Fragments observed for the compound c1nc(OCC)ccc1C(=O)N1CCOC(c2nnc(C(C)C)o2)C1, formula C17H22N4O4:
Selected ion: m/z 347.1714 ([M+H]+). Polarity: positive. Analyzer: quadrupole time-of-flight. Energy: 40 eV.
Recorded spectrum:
BEGIN PEAKS
	122.0242, 1.00 C6H4NO2+
	150.0556, 0.39 C8H8NO2+
	94.0292, 0.08 C5H4NO+
END PEAKS
Collision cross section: 186.3
